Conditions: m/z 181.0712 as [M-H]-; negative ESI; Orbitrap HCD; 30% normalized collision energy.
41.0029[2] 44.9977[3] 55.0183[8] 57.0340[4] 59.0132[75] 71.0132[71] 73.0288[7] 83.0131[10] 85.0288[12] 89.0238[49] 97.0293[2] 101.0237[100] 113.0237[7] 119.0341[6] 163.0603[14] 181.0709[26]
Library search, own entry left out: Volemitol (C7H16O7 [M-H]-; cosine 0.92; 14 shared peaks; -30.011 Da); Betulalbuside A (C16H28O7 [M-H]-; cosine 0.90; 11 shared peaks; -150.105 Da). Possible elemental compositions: C5H9F3N4 (+3.0 ppm), C6H14O6 (-3.1 ppm), C7H15FO2S (+4.4 ppm). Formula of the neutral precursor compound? C6H14O6. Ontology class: Organooxygen compounds / Carbohydrates and carbohydrate conjugates. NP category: Carbohydrates / Saccharides / Monosaccharides. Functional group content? alcohol. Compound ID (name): Allitol. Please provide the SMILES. OCC(O)C(O)C(O)C(O)CO. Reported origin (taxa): Theonella swinhoei, Aronia melanocarpa, among others.
